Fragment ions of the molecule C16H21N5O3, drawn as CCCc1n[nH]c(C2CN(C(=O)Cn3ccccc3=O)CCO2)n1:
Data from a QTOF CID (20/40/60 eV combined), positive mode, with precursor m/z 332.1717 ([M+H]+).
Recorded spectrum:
78.034 7 C5H4N+
80.050 46 C5H6N+
108.045 52 C6H6NO+
126.103 5 C6H12N3+
136.040 100 C7H6NO2+
154.098 8 C7H12N3O+
197.140 55 C9H17N4O+
332.172 5 C16H22N5O3+
